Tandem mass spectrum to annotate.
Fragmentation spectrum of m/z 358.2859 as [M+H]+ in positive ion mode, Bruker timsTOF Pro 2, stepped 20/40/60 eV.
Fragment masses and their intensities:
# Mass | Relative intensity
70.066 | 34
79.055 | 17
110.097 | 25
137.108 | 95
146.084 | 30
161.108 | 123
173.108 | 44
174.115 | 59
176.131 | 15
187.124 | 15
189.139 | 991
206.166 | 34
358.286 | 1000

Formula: C22H35N3O
Give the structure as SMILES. CC(C)C1CCC(C(=O)N2CCCC2c2nc3c(n2C)CCCC3)CC1
